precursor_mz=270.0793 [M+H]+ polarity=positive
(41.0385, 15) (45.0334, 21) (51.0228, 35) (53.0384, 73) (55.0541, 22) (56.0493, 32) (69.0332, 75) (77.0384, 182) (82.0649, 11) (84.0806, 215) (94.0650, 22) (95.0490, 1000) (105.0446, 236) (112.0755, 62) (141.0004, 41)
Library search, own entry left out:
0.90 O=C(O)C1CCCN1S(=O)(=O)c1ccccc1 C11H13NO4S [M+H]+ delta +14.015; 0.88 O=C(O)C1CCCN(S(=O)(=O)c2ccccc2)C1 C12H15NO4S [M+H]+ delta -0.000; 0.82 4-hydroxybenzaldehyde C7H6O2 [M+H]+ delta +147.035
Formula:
C12H15NO4S
Label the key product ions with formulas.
141.0004 C6H5O2S+, 112.0755 C6H10NO+, 95.0490 C6H7O+, 84.0806 C5H10N+, 77.0384 C6H5+, 69.0332 C4H5O+, 53.0384 C4H5+, 51.0228 C4H3+
Instrument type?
Orbitrap ID-X
Energy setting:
60% (normalized)
